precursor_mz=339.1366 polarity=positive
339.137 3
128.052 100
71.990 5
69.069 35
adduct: [M+H]+
formula: C16H22N2O4S
fragments: 128.052 C6H10NS+; 71.990 C2H2NS+; 69.069 C5H9+
rdbe: 7
smiles: c1(C(=O)OC)cc(OC)c(OC)cc1NC(=S)N1CCCCC1
instrument: Orbitrap ID-X
collision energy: NCE 15/20/60 merged
